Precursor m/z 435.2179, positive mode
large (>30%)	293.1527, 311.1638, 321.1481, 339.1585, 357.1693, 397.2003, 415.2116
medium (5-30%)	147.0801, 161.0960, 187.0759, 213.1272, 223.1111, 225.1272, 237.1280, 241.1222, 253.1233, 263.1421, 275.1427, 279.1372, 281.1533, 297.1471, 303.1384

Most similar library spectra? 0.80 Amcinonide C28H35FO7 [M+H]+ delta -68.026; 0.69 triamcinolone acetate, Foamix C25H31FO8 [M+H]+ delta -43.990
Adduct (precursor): [M+H]+
Neutral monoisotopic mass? 434.2105
Formula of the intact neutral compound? C24H31FO6
Annotated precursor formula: C24H32FO6+
Which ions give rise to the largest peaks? 415.2116 C24H31O6+; 397.2003 C24H29O5+; 357.1693 C21H25O5+; 339.1585 C21H23O4+; 321.1481 C21H21O3+; 311.1638 C20H23O3+; 293.1527 C20H21O2+; 225.1272 C16H17O+
What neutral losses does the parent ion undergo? FH (hydrogen fluoride) to 415.2116
Predicted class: Lipids and lipid-like molecules > Steroids and steroid derivatives > Hydroxysteroids
Compound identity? Triamcinolone acetonide
Structure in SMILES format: CC1(C)OC2CC3C4CCC5=CC(=O)C=CC5(C)C4(F)C(O)CC3(C)C2(C(=O)CO)O1
Which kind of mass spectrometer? Orbitrap ID-X
CE: NCE 15
